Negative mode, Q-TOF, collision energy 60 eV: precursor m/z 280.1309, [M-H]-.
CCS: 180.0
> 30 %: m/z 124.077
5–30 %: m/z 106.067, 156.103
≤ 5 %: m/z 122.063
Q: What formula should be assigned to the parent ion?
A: C13H18N3O4-
Q: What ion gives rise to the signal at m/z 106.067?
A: C7H8N-
Q: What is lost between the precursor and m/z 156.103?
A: C5H4N2O2
Q: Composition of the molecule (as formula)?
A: C13H19N3O4
Q: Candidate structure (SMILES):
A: COC1(C(=O)Nc2ccn(CC(=O)O)n2)CCCCC1
